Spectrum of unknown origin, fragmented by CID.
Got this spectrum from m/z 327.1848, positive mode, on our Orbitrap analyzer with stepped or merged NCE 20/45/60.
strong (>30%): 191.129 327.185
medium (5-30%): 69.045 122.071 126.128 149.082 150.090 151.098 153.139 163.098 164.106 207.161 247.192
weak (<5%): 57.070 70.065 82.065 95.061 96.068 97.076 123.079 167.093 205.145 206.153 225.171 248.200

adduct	[M+H]+
formula	C15H26N4O2S
smiles	C=CCn1c(CS(C)(=O)=O)nnc1N1CCC(C(C)(C)C)C1
